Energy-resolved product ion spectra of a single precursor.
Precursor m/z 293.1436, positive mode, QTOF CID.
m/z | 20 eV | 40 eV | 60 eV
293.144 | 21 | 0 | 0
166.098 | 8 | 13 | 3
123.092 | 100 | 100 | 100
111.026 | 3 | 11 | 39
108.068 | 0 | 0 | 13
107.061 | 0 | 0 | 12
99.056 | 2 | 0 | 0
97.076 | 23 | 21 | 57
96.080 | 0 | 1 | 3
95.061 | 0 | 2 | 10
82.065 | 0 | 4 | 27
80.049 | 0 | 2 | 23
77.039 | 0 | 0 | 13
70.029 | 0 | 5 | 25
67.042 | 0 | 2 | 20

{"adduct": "[M+H]+", "fragments": "166.098 C8H12N3O+, 123.092 C7H11N2+, 111.026 C6H7S+, 108.068 C6H8N2+, 107.061 C6H7N2+, 97.076 C5H9N2+, 80.049 C5H6N+, 70.029 C3H4NO+", "formula": "C14H20N4OS", "smiles": "Cc1ccsc1CNC(=O)NC(C)c1cn(C)nc1C"}
